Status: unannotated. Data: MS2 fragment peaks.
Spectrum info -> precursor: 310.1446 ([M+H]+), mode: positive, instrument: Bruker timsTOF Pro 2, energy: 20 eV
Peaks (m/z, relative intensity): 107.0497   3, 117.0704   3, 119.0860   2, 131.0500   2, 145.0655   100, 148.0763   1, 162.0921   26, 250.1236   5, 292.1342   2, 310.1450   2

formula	C19H19NO3
smiles	c1(C(CC(=O)O)NC(=O)c2cccc3c2CCC3)ccccc1
